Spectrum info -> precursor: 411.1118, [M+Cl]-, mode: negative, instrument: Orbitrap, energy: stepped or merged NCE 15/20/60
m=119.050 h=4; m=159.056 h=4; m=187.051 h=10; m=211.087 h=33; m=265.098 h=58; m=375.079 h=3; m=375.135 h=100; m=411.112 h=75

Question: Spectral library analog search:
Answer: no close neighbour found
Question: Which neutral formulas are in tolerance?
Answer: C22H20N2O4 (+0.2 ppm), C14H24N4O6S (+2.0 ppm), C13H29ClN2O6S (-2.9 ppm), C14H25Cl2F3N4 (+4.2 ppm), C13H19F3N8S (+4.9 ppm); 57 CHNOPSFCl formulas within 5 ppm
Question: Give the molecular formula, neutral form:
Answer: C22H20N2O4
Question: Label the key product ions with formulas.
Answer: 375.135 C22H19N2O4-; 265.098 C16H13N2O2-; 211.087 C13H11N2O-; 159.056 C9H7N2O-; 119.050 C8H7O-
Question: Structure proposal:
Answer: c1ccccc1C(=O)Nc1cccc(NC(=O)C2C3CC4OC(=O)C2C4C3)c1
Question: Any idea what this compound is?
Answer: 2-oxo-N-{3-[(phenylcarbonyl)amino]phenyl}hexahydro-2H-3,5-methanocyclopenta[b]furan-7-carboxamide
